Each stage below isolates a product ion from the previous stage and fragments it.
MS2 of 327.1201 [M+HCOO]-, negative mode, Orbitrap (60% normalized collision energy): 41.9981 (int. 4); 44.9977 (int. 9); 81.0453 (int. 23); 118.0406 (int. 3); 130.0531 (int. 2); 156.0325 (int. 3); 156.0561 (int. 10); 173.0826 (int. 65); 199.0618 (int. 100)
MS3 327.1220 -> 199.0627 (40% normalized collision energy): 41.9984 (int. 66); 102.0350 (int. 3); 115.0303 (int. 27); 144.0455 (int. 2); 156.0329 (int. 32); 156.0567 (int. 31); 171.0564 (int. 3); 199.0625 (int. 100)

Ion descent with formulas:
C15H15N6O3- -(C5H8N2O2)-> C10H7N4O-
Q: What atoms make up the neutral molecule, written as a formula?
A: C14H14N6O
Q: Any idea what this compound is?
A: 1-methyl-N-[3-(5-methyl-1H-1,2,4-triazol-3-yl)phenyl]-1H-pyrazole-4-carboxamide
Q: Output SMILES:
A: Cc1nc(-c2cccc(NC(=O)c3cnn(C)c3)c2)n[nH]1
